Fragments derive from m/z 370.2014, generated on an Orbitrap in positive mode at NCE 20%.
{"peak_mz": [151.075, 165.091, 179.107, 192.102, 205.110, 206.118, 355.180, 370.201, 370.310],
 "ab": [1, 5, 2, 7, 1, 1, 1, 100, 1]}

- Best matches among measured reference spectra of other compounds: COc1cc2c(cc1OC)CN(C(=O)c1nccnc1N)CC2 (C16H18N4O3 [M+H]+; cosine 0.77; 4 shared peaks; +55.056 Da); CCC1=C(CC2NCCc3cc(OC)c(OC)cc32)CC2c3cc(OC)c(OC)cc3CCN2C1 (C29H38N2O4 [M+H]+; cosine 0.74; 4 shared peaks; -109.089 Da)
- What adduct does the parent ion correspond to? [M+H]+
- Possible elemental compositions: C22H27NO4 (+0.3 ppm), C17H28ClN5O2 (+2.6 ppm), C23H23N5 (-3.3 ppm), C12H28FN7O3S (-4.6 ppm), C12H29Cl2N9 (+4.9 ppm); 22 CHNOPSFCl formulas within 5 ppm
- Composition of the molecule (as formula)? C22H27NO4
- What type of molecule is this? Alkaloids and derivatives / Protoberberine alkaloids and derivatives
- Elucidated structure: COc1cc2c(cc1OC)C1C(C)c3ccc(OC)c(OC)c3CN1CC2
- Known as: Corydaline
